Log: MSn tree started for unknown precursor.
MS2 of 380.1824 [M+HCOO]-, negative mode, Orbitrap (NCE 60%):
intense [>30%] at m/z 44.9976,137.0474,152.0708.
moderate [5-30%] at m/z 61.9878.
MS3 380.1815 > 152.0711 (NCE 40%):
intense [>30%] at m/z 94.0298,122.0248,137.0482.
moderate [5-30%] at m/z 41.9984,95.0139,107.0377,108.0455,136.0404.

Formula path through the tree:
C18H26N3O6- -(C10H16N2O4)-> C8H10NO2-
Question: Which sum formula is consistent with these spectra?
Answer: C17H25N3O4
Question: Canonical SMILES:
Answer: COc1cc(NC(=O)NC2CN(C3CCOCC3)C2)cc(OC)c1
